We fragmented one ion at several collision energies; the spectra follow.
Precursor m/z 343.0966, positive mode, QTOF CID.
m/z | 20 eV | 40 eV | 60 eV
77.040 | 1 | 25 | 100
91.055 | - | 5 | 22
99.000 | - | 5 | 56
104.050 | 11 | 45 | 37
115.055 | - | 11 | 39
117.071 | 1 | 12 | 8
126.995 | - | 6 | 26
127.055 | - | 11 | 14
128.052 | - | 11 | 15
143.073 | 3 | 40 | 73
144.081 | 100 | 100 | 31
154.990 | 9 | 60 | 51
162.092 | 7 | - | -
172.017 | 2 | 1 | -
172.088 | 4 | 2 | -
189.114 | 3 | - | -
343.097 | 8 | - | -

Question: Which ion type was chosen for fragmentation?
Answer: [M+H]+
Question: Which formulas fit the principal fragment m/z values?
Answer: 154.990 C7H4ClO2+, 126.995 C6H4ClO+, 99.000 C5H4Cl+, 77.040 C6H5+
Question: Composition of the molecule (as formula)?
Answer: C17H15ClN4O2
Question: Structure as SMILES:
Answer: CC(NC(=O)c1ccc(O)c(Cl)c1)c1cn(-c2ccccc2)nn1
